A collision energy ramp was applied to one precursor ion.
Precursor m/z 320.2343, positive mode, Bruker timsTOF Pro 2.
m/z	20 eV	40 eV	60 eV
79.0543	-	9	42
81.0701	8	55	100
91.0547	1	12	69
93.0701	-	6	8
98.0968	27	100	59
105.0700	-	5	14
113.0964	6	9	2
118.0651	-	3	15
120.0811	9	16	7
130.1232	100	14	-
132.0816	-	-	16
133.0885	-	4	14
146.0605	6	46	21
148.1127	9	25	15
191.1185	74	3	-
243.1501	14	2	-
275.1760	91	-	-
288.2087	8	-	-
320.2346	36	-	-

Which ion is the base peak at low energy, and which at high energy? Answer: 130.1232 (C7H16NO+) and 81.0701 (C6H9+), respectively.
Which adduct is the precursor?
[M+H]+
Molecular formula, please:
C18H29N3O2
Suggested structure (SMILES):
COC1CCCCC1NC(=O)NCc1ccc(CN(C)C)cc1
